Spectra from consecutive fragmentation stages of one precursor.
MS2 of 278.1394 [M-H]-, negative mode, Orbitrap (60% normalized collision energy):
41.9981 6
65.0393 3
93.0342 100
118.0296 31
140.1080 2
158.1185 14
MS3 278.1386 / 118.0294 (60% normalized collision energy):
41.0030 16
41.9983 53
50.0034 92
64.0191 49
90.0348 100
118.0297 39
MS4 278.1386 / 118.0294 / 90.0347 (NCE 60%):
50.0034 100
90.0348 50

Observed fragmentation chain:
C15H20NO4-, minus C8H16O3 gives C7H4NO-, minus CO gives C6H4N-
FORMULA	C15H21NO4
CLASS	Benzenoids > Benzene and substituted derivatives > Benzoic acids and derivatives
SMILES	c1cccc(O)c1C(=O)NCCCCCCCC(=O)O
NAME	Salcaprozic acid
